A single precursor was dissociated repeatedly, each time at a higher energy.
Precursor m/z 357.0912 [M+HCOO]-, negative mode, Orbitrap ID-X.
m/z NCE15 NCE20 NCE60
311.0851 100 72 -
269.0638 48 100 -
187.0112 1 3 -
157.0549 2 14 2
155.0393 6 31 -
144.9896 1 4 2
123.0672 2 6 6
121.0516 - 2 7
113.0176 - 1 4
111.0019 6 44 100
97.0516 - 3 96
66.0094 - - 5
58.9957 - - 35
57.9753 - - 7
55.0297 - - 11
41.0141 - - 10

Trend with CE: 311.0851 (C10H15N8S2-) dominant early, 111.0019 (C4H3N2S-) dominant late.
FRAGMENTS	311.0851 C10H15N8S2-, 269.0638 C9H13N6S2-, 157.0549 C5H9N4S-, 155.0393 C5H7N4S-, 111.0019 C4H3N2S-, 97.0516 C3H5N4-, 58.9957 C2H3S-, 55.0297 C2H3N2-
FORMULA	C10H16N8S2
NAME	Tiotidine
SMILES	CN=C(NC#N)NCCSCc1csc(N=C(N)N)n1
